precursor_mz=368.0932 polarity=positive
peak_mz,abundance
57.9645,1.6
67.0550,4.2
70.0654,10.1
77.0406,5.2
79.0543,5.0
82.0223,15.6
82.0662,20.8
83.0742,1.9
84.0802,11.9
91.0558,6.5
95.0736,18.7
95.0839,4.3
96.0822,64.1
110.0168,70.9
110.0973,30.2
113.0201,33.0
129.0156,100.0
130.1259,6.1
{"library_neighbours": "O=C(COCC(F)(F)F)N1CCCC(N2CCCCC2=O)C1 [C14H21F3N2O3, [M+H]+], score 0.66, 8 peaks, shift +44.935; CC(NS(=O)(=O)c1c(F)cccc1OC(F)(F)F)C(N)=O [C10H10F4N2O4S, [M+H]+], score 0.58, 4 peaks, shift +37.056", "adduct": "[M+H]+", "candidate_formulas": "C8H21Cl2FN7O2P (+1.0 ppm), C15H17F4NO3S (-1.6 ppm), C21H10FN5O (-2.8 ppm), C9H16ClFN9O2P (+6.0 ppm), C10H13ClF3N9O (-6.7 ppm); 129 CHNOPSFCl formulas within 10 ppm", "formula": "C15H17F4NO3S", "groups": "sulfonamide, benzene ring, trifluoromethyl, aryl fluoride", "name": "N-(dicyclopropylmethyl)-2-fluoro-N-methyl-6-(trifluoromethoxy)benzene-1-sulfonamide", "smiles": "CN(C(C1CC1)C1CC1)S(=O)(=O)c1c(F)cccc1OC(F)(F)F", "instrument": "Bruker timsTOF Pro 2", "collision_energy": "60 eV", "ccs": "166.7"}
